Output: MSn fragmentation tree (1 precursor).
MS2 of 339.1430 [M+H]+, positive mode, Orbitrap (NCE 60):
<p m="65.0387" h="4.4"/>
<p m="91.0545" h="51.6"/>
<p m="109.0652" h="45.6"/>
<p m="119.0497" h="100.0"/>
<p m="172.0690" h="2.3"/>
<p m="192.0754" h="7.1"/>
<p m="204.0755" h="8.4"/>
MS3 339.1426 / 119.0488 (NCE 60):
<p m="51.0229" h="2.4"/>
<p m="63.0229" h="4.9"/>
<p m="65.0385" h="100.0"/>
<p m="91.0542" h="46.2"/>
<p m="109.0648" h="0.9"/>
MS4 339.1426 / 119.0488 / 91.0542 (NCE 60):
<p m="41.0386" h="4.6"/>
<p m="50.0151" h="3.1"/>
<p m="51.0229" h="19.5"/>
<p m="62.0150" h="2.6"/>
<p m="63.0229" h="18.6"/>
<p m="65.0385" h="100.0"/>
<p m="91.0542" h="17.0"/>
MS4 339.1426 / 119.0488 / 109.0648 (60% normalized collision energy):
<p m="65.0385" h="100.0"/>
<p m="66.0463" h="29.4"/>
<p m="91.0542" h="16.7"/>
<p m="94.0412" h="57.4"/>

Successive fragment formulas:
C16H18F3N4O+, minus C8H11F3N4 gives C8H7O+, minus CO gives C7H7+
Suggest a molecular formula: C16H17F3N4O. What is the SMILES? Cc1cccc(C(=O)NCc2nnc3n2CCC(C(F)(F)F)C3)c1.
